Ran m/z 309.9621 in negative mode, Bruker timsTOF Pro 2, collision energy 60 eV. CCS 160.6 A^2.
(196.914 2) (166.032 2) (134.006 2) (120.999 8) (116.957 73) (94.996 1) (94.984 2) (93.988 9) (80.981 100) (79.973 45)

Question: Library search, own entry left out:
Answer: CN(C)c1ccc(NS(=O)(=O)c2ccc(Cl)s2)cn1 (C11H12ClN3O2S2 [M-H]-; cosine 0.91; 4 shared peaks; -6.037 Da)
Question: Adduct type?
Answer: [M-H]-
Question: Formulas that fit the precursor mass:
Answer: C9HF4NO7 (+1.5 ppm), C9H10ClNO5S2 (+1.6 ppm), C9H4F3NO6S (-5.7 ppm); 60 CHNOPSFCl formulas within 10 ppm
Question: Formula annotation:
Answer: C9H10ClNO5S2
Question: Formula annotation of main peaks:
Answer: 116.957 C4H2ClS-; 80.981 C4HS-; 79.973 C4S-
Question: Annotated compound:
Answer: 4-[(5-chlorothiophen-2-yl)sulfonyl]morpholine-3-carboxylic acid
Question: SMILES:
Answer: O=C(O)C1COCCN1S(=O)(=O)c1ccc(Cl)s1
